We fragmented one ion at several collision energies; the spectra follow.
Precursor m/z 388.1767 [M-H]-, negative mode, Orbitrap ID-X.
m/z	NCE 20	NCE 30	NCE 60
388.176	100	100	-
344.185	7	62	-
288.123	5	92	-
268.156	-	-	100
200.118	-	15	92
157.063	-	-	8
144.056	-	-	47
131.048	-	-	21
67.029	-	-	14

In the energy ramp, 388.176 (C22H22N5O2-) starts as the base peak and 268.156 (C15H18N5-) ends as it.
Question: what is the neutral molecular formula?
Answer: C22H23N5O2
Question: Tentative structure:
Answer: O=C(O)c1cccc(Nc2ccnc(Nc3ccc(N4CCCCC4)cc3)n2)c1
